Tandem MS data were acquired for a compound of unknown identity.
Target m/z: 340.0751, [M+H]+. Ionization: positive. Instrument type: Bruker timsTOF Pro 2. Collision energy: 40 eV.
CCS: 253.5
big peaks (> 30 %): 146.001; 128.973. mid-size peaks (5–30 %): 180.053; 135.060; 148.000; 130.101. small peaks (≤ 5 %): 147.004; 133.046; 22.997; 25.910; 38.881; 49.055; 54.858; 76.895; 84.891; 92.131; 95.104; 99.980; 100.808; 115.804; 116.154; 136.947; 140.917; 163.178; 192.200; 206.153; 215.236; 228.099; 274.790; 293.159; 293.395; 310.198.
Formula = C16H15ClFNO4
Name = methyl 3-[(2-chlorofuran-3-yl)formamido]-3-(4-fluorophenyl)butanoate
Smiles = COC(=O)CC(C)(NC(=O)c1ccoc1Cl)c1ccc(F)cc1
